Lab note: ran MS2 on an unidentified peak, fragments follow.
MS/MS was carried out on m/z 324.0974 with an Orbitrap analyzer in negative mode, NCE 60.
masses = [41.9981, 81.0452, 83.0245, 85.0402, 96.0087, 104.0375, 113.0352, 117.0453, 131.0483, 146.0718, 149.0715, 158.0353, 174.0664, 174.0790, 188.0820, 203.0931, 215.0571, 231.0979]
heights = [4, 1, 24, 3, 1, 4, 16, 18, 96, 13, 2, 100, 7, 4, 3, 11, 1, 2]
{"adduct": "[M+Cl]-", "formula": "C12H15N7O2", "smiles": "Cn1nnnc1-c1cccc(NC(=O)CNC(=O)CN)c1"}
